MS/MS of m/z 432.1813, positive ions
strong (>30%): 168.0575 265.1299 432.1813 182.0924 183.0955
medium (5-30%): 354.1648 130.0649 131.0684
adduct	[M+H-H2O]+
formula	C21H28ClN5O4
fragments	265.1299 C12H17N4O3+, 182.0924 C8H12N3O2+, 168.0575 C9H11ClN+, 130.0649 C9H8N+
groups	amide; alcohol; urea; benzene ring; morpholine; pyrazole; aryl chloride
smiles	CC1CN(C(=O)Cn2cc(NC(=O)NCC(C)(O)c3cccc(Cl)c3)cn2)CC(C)O1
instrument	Orbitrap ID-X
collision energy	20% (normalized)
